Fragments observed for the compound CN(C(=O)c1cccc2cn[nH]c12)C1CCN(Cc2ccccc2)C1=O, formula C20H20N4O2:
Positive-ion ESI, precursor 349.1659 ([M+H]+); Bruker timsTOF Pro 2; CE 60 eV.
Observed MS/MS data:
Product m/z & intensity (%) & annotation \\
90.034 & 70 &  \\
117.045 & 98 & C7H5N2+ \\
145.041 & 100 & C8H5N2O+ \\
